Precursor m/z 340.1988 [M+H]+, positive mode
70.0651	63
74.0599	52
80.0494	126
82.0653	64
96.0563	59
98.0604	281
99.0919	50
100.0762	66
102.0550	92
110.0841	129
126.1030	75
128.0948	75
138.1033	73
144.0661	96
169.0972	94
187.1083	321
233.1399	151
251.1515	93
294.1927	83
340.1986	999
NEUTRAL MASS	339.1907
FORMULA	C15H25N5O4
PRECURSOR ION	C15H26N5O4+
SMILES	CCCn1[nH]ccc1=NC(=O)CN1CC(O)C(N(C)CC(=O)O)C1
INSTRUMENT	Bruker timsTOF Pro 2
COLLISION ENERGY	stepped 20/40/60 eV
CCS	182.4
